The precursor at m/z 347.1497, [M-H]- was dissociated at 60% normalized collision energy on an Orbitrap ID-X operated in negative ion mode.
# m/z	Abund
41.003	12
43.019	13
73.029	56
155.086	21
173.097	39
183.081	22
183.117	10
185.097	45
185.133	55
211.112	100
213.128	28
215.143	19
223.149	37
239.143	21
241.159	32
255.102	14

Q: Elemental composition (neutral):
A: C19H24O6
Q: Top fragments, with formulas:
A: 211.112 C15H15O-, 185.133 C14H17-, 73.029 C3H5O2-
Q: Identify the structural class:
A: Lipids and lipid-like molecules > Prenol lipids > Diterpenoids
Q: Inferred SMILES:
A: C1(O)CC(O)C23OC(=O)C1(C)C2C(C(=O)O)C12CC(=C)C(CCC13)C2
Q: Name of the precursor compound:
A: Gibberellin A54
Q: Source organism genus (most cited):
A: Gibberella
